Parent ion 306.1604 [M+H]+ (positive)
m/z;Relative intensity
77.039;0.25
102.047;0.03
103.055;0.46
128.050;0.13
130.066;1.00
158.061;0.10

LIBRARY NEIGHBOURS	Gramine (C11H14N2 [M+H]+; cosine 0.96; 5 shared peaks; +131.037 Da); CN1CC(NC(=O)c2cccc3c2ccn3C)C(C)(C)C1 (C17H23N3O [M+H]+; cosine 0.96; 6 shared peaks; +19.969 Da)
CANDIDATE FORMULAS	C19H19N3O (+1.0 ppm), C17H24NO2P (-4.4 ppm), C9H20FN9S (-5.0 ppm), C18H24ClNO (-5.0 ppm), C13H21F2N3O3 (-6.5 ppm); 21 CHNOPSFCl formulas within 10 ppm
FORMULA	C19H19N3O
DIAGNOSTIC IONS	77.039 = phenyl
SMILES	Cn1ccc2c(C(=O)N3CCCC3c3ccccn3)cccc21
INSTRUMENT	Bruker timsTOF Pro 2
COLLISION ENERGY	60 eV
CCS	172.2
